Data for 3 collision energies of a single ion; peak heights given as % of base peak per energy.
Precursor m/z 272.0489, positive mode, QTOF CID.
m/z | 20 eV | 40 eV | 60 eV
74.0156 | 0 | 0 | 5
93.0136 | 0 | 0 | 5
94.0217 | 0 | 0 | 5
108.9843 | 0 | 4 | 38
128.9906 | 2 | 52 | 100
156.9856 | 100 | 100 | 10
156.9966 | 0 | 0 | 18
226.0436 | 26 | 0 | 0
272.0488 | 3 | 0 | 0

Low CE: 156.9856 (C7H3ClFO+) most intense. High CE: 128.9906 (C6H3ClF+) most intense.
Q: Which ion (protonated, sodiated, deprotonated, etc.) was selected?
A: [M+H]+
Q: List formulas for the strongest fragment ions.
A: 226.0436 C11H10ClFNO+; 156.9856 C7H3ClFO+; 128.9906 C6H3ClF+; 108.9843 C6H2Cl+
Q: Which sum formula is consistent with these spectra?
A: C12H11ClFNO3
Q: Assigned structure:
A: O=C(O)C1CCCN1C(=O)c1ccc(F)c(Cl)c1
